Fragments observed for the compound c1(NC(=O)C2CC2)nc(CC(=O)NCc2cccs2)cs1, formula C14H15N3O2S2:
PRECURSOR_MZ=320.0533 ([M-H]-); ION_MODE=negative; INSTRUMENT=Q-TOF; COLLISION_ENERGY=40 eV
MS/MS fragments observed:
DOMINANT [>30%]: 109.0410, 181.0445 [C8H9N2OS-] | INTERMEDIATE [5-30%]: 101.0070 | MINOR [<5%]: 113.0171 [C4H5N2S-], 154.0329 [C7H8NOS-]
Ion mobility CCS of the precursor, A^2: 176.3
